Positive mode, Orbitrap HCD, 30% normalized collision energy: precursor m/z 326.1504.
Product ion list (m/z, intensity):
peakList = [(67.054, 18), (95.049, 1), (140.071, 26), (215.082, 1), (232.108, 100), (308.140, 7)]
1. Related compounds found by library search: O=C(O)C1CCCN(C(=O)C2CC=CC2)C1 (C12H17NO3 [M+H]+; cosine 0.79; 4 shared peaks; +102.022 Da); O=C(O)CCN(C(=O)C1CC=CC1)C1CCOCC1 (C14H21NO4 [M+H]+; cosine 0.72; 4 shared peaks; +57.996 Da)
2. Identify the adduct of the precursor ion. [M+H]+
3. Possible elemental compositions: C10H21ClFN7O2 (+0.6 ppm), C9H21FN7O3P (+1.1 ppm), C18H19N3O3 (+1.5 ppm), C15H23ClF3NO (+3.4 ppm); 18 CHNOPSFCl formulas within 5 ppm
4. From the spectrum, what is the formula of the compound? C18H19N3O3
5. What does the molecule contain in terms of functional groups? amide, methoxy, pyridine
6. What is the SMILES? COc1cccc(Cn2cccc(NC(=O)C3CC=CC3)c2=O)n1
